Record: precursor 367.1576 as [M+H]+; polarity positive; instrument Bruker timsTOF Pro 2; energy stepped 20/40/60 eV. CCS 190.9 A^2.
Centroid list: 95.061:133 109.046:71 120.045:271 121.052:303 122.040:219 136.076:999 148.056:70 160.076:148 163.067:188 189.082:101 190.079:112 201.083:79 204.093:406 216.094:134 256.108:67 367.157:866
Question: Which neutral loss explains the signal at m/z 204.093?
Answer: C9H9NO2
Question: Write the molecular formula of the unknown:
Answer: C20H19FN4O2
Question: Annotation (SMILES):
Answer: c1ccc(F)c(-n2cc(NC3CCN(c4ccccc4OC)C3=O)cn2)c1
